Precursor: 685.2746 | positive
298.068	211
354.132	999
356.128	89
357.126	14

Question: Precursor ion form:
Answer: [2M+Na]+
Question: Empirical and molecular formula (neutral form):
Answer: C18H21NO5
Question: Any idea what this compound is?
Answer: ethyl 2-[N-tert-butyl-1-(1-oxo-1H-isochromen-3-yl)formamido]acetate
Question: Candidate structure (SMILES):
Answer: CCOC(=O)CN(C(=O)c1cc2ccccc2c(=O)o1)C(C)(C)C
Question: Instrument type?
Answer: Bruker timsTOF Pro 2
Question: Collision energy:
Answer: 40 eV
Question: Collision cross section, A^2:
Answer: 251.6
